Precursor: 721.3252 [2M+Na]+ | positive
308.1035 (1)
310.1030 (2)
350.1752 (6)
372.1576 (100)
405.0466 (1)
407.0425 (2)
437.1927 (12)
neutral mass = 349.1678
formula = C22H23NO3
fragments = 372.1576 C22H23NNaO3+
groups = carboxylic acid, amide, benzene ring
name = 4-{cyclopropyl[3-(2-methylphenyl)cyclobutyl]carbamoyl}benzoic acid
smiles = Cc1ccccc1C1CC(N(C(=O)c2ccc(C(=O)O)cc2)C2CC2)C1
instrument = Bruker timsTOF Pro 2
collision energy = stepped 20/40/60 eV
ccs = 259.6
